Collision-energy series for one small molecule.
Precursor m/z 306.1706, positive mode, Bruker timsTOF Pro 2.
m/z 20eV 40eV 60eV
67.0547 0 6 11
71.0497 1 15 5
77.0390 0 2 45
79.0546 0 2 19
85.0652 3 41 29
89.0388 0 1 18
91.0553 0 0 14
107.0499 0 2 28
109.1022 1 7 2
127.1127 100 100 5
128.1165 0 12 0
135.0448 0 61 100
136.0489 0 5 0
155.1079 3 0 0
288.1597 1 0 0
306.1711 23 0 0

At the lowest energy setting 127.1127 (C8H15O+) is the base peak; at the highest, 135.0448 (C8H7O2+) is.
Fragmented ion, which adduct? [M+H]+
Fragmentation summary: 135.0448 C8H7O2+; 127.1127 C8H15O+; 107.0499 C7H7O+; 91.0553 C7H7+; 89.0388 C7H5+; 85.0652 C5H9O+; 79.0546 C6H7+; 77.0390 C6H5+
Identify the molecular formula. C17H23NO4
Compound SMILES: CC(C)(C(=O)NCc1cccc(C(=O)O)c1)C1CCCCO1
